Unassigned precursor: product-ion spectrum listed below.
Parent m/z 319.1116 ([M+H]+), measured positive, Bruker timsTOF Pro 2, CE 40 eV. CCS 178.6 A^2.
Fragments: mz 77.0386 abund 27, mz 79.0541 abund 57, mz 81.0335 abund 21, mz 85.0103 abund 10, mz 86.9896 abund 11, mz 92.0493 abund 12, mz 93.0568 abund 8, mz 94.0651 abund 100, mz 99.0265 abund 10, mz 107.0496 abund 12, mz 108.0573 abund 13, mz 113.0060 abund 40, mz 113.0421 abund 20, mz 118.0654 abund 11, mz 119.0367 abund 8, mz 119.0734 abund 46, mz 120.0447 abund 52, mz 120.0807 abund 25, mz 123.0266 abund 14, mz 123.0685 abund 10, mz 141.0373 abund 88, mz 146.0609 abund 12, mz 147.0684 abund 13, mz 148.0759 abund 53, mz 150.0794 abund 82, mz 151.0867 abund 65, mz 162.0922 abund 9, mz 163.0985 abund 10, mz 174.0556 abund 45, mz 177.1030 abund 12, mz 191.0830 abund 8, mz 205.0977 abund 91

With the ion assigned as [M+H]+, the free molecule has mass 319.1116 - 1.0073 = 318.1043.
formula_candidates=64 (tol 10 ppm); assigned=C16H18N2O3S; error=+1.6 ppm; rdbe=9
What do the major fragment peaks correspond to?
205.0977 C11H13N2O2+, loss of C5H6OS
151.0867 C8H11N2O+, loss of C8H8O2S
150.0794 C8H10N2O+, loss of C8H9O2S
148.0759 C9H10NO+, loss of C7H9NO2S
141.0373 C7H9OS+, loss of C9H10N2O2
94.0651 C6H8N+, loss of C10H11NO3S
79.0541 C6H7+, loss of C10H12N2O3S
This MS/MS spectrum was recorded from CNC(=O)c1cccc(NC(=O)C(C)Sc2ccoc2C)c1, which has the formula C16H18N2O3S.
